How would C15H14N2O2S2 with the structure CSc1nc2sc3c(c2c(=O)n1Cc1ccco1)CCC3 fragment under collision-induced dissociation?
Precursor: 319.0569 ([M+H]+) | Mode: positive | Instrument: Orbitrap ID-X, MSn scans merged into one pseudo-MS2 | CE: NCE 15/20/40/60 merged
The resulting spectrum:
intense [30-100%]: [81.0334 [C5H5O+] 162.9735]
moderate [5-30%]: [53.0387 [C4H5+] 180.9842 [C10HN2S+] 240.9878 [C12H5N2S2+] 319.0569 [C15H15N2O2S2+]]
faint [0-5%]: [198.9948 [C10H3N2OS+]]
